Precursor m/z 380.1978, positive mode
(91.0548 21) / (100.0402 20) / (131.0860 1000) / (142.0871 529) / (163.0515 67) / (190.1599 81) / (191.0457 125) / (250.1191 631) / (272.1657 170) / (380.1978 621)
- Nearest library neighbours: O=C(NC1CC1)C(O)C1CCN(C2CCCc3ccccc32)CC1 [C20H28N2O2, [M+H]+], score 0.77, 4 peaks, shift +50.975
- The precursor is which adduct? [M+H]+
- Exact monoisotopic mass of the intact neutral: 379.1896
- Molecular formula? C22H25N3O3
- What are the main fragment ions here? 250.1191 C12H16N3O3+, 191.0457 C9H7N2O3+, 131.0860 C10H11+
- Ring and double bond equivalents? 12
- Proposed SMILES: CCCN(C(=O)CCc1nc(-c2ccoc2)no1)C1CCc2ccccc2C1
- MS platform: Bruker timsTOF Pro 2
- CE: 20 eV
- Collision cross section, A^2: 197.5
